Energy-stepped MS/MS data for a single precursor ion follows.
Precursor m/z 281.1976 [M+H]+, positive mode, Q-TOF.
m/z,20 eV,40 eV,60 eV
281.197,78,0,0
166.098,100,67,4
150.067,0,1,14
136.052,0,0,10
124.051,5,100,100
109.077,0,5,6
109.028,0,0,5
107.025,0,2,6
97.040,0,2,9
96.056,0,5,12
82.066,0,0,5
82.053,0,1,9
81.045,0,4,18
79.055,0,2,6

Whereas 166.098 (C8H12N3O+) is the most intense fragment under gentle conditions, 124.051 (C5H6N3O+) prevails under harsh ones.
{"fragments": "166.098 C8H12N3O+; 150.067 C7H8N3O+; 136.052 C6H6N3O+; 124.051 C5H6N3O+; 96.056 C4H6N3+; 81.045 C4H5N2+", "formula": "C14H24N4O2", "smiles": "CC(C)c1nn(C)cc1NC(=O)NC1CC(CCO)C1"}
